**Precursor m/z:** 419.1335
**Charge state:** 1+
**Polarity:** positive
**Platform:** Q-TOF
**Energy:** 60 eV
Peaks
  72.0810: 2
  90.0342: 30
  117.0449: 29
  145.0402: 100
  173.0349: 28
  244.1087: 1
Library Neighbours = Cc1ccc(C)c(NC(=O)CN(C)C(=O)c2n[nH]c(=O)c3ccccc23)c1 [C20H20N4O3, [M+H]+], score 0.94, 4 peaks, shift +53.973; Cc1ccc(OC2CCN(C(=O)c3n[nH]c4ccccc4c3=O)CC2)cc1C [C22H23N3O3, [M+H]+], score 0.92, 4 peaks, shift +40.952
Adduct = [M+H]+
Candidate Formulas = C20H17F3N4O3 (+2.3 ppm), C17H21F3N4O3S (-5.8 ppm), C15H28FO8PS (+8.5 ppm); 213 CHNOPSFCl formulas within 10 ppm
Formula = C20H17F3N4O3
Fragments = 173.0349 C9H5N2O2+; 145.0402 C8H5N2O+; 117.0449 C7H5N2+
Smiles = CCCN(CC(=O)Nc1ccc(F)c(F)c1F)C(=O)c1n[nH]c(=O)c2ccccc12
